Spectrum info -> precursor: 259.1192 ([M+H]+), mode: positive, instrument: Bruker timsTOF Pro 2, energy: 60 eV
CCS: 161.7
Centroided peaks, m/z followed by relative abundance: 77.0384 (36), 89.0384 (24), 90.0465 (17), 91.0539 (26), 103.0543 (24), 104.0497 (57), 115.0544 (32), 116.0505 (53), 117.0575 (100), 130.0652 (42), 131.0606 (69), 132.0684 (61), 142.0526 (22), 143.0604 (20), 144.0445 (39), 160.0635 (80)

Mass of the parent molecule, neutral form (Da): 258.1117. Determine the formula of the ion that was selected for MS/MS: C13H15N4O2+. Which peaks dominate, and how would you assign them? 160.0635 C9H8N2O+; 132.0684 C8H8N2+; 131.0606 C8H7N2+; 117.0575 C8H7N+; 104.0497 C7H6N+. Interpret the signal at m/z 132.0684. C8H8N2+. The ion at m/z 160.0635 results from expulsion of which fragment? C4H7N2O. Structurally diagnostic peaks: 91.0539 = benzyl/tropylium, 77.0384 = phenyl. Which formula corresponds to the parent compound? C13H14N4O2. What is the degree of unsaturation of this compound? 9. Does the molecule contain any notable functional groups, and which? lactam, aniline nitrogen, benzene ring. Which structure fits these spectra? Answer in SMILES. Cc1noc(CNc2cccc3c2CCNC3=O)n1.
